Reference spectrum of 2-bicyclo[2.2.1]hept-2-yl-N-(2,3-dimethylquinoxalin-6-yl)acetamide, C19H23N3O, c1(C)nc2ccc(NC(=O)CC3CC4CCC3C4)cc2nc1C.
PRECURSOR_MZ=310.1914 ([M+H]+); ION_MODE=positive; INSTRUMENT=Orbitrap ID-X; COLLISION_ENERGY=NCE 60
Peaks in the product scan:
strong (>30%): 174.103 [C10H12N3+]
medium (5-30%): 85.052 [C4H7NO+] 67.054 [C5H7+] 175.087
weak (<5%): 133.076 141.010 109.101 [C8H13+]
